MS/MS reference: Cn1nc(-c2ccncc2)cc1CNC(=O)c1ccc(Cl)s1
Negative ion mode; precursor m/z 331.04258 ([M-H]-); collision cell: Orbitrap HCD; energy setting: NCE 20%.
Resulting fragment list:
large (above 30% of base peak): 331.04156 [C15H12ClN4OS-]	158.07152 [C9H8N3-]	116.95642 [C4H2ClS-]. medium (5-30%): 295.06500 [C15H11N4OS-]	213.07718 [C11H9N4O-]. small (below 5%): 202.06104	126.01084	80.97981 [C4HS-].
